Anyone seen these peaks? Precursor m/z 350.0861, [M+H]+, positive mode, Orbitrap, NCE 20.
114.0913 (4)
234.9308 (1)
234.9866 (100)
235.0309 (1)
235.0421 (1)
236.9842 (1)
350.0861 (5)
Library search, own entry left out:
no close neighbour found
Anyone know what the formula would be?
C16H20BrN3O
Identify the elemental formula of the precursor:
C16H21BrN3O+
Fragment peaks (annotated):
234.9866 C10H8BrN2+, 114.0913 C6H12NO+
Can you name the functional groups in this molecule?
alcohol, tertiary amine, benzene ring, pyrrolidine, pyrazole, aryl bromide
Structure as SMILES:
C(C)C1CN(Cc2cnn(-c3ccc(Br)cc3)c2)CC1O
